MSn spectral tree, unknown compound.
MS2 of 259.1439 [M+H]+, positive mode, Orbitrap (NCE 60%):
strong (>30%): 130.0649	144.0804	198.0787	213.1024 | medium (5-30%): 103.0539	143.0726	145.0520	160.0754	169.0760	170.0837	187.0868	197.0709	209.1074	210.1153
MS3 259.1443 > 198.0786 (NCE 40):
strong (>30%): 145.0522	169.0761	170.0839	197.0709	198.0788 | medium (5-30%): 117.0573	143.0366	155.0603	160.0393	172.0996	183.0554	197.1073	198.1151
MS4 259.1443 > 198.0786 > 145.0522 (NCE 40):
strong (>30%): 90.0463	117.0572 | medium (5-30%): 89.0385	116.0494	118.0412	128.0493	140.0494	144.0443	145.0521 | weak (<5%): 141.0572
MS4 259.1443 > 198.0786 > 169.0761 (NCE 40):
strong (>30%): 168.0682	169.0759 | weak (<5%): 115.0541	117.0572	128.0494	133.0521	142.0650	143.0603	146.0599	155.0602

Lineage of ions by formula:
C15H19N2O2+ -(C3H9O)-> C12H10N2O+ -(C3H3N)-> C9H7NO+
C15H19N2O2+ -(C3H9O)-> C12H10N2O+ -(CHO)-> C11H9N2+
Anyone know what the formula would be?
C15H18N2O2
What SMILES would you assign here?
COc1cccc2c(N3CCCC(O)C3)nccc12
